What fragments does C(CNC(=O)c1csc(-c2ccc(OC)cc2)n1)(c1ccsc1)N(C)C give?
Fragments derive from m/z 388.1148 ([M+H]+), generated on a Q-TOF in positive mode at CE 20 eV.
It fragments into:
    m/z (Th)        Abund
     388.115            9
     343.058          100
     325.047            7
     218.028           13
CCS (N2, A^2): 198.5
